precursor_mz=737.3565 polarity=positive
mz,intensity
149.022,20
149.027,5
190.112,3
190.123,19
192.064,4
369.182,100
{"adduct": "[2M+H]+", "formula": "C21H24N2O4", "groups": "carboxylic acid; amide; tertiary amine; benzene ring; morpholine", "smiles": "CN(CC1OCCN(C)C1c1ccccc1)C(=O)c1cccc(C(=O)O)c1", "instrument": "Bruker timsTOF Pro 2", "collision_energy": "20/40/60 eV combined", "ccs": "266.4"}
